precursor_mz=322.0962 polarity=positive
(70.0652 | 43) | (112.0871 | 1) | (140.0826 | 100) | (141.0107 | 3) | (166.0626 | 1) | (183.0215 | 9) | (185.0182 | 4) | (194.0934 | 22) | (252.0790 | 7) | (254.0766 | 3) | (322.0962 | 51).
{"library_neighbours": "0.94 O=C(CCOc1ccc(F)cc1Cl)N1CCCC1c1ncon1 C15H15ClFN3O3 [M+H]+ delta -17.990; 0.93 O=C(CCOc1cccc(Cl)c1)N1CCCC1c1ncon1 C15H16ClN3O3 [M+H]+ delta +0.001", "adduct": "[M+H]+", "neutral_mass": "321.0880", "formula": "C15H16ClN3O3", "smiles": "O=C(CCOc1ccc(Cl)cc1)N1CCCC1c1ncon1", "instrument": "Bruker timsTOF Pro 2", "collision_energy": "20 eV", "ccs": "174.2"}
